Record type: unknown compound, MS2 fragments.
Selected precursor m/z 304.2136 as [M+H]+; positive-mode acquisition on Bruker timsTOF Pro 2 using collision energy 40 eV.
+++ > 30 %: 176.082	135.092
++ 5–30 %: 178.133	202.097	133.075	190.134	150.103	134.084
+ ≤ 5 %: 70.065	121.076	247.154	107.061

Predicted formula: C16H25N5O. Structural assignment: CN1CCN(c2ccc(CNC(=O)NCC3CC3)cn2)CC1.
